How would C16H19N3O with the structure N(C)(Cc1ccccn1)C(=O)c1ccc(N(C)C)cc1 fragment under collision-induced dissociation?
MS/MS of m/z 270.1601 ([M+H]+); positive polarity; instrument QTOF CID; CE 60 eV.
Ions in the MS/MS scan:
77.0399	99	C6H5+
79.0552	33	C6H7+
80.0507	9	C5H6N+
91.0553	59	C7H7+
92.0507	8	C6H6N+
93.0590	4	C6H7N+
93.0699	10
94.0661	5	C6H8N+
103.0552	13	C8H7+
104.0507	63	C7H6N+
105.0580	90	C7H7N+
117.0579	3	C8H7N+
118.0660	23	C8H8N+
119.0737	15	C8H9N+
120.0816	51	C8H10N+
148.0763	100	C9H10NO+
Ion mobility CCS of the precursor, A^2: 164.7
